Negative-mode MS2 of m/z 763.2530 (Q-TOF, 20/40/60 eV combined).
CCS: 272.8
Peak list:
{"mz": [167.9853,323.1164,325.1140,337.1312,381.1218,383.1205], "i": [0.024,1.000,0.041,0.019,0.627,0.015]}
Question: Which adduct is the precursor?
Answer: [2M-H]-
Question: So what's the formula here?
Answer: C18H23ClN2O5
Question: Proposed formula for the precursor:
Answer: C36H45Cl2N4O10-
Question: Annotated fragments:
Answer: 381.1218 C18H22ClN2O5-; 323.1164 C16H20ClN2O3-
Question: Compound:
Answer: 2-[2-chloro-4-(4-cyclopentylmorpholine-3-amido)phenoxy]acetic acid
Question: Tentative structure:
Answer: O=C(O)COc1ccc(NC(=O)C2COCCN2C2CCCC2)cc1Cl
